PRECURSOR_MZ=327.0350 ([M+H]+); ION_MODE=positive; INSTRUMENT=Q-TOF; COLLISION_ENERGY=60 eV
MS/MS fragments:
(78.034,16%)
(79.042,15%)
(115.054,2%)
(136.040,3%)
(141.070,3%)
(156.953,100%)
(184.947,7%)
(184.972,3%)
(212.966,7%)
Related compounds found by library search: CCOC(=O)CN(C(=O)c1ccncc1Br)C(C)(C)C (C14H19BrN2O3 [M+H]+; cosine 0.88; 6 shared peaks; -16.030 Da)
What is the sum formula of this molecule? C13H15BrN2O3
Fragmentation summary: 156.953 C5H4BrN+, 79.042 C5H5N+, 78.034 C5H4N+
Total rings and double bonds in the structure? 7
Name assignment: 3-[(3-bromopyridin-4-yl)formamido]-2-(cyclopropylmethyl)propanoic acid
SMILES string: O=C(NCC(CC1CC1)C(=O)O)c1ccncc1Br
